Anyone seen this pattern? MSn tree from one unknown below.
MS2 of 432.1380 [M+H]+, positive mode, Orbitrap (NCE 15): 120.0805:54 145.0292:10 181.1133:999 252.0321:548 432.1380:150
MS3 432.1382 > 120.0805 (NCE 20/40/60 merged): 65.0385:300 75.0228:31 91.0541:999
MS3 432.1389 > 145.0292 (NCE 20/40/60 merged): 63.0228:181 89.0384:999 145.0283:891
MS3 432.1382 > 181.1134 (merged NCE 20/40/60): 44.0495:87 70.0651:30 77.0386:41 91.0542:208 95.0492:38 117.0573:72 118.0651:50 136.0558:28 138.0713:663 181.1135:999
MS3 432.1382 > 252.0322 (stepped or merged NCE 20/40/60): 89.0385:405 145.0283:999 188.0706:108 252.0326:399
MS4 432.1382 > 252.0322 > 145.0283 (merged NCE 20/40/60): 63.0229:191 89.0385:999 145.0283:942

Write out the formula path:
C21H23FN3O4S+ -(C13H13FN2O4S)-> C8H10N+
C21H23FN3O4S+ -(C11H9NO4S)-> C10H14FN2+
C21H23FN3O4S+ -(C10H13FN2)-> C11H10NO4S+ -(C2H5NO2S)-> C9H5O2+
Formula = C21H22FN3O4S
Smiles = O=C(NCCS(=O)(=O)N1CCN(c2ccccc2F)CC1)c1cc2ccccc2o1
